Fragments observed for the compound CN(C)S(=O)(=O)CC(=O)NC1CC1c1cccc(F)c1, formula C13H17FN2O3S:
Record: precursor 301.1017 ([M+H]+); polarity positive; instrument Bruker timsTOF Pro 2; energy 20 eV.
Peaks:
mz,I
135.0609,34
150.0225,9
150.0714,4
152.0875,100
164.0874,14
192.0821,4
256.0439,8
301.1023,26
CCS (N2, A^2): 165.1
